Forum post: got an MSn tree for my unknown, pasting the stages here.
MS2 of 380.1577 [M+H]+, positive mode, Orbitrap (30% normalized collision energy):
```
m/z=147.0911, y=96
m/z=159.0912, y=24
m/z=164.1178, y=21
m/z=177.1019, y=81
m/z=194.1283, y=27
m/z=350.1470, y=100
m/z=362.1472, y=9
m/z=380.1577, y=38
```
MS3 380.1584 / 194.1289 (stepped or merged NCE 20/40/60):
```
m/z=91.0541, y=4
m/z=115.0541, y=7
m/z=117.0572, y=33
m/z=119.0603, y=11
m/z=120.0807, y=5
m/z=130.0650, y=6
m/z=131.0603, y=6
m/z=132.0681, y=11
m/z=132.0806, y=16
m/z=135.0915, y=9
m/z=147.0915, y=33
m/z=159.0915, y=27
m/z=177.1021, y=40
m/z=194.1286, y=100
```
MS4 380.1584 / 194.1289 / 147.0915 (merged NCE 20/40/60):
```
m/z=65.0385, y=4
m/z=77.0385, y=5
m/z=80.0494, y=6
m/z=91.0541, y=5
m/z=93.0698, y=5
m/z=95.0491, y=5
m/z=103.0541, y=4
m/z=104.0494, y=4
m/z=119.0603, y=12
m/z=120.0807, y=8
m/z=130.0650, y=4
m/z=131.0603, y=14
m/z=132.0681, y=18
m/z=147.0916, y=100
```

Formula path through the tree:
C19H21F3N3O2+, minus C9H5F3O gives C10H16N3O+, minus CH5NO gives C9H11N2+
{"formula": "C19H20F3N3O2", "smiles": "O=C(Cc1ccc(C(F)(F)F)cc1)N1CCc2[nH]cnc2C12CCOCC2"}
